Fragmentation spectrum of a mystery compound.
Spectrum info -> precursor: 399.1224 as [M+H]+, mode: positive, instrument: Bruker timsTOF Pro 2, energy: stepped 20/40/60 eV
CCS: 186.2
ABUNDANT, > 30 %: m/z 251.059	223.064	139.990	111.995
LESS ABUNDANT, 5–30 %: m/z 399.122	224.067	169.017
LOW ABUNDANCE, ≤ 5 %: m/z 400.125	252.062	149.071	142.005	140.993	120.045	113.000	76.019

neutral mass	398.1146
precursor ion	C20H20ClN4O3+
fragments	223.064 C11H12ClN2O+; 139.990 C6H3ClNO+; 111.995 C5H3ClN+
formula	C20H19ClN4O3
rdbe	13
groups	amide; methoxy; benzene ring; pyridine; piperidine; aryl chloride
smiles	COc1ccccc1-c1noc(C2CCN(C(=O)c3cncc(Cl)c3)CC2)n1
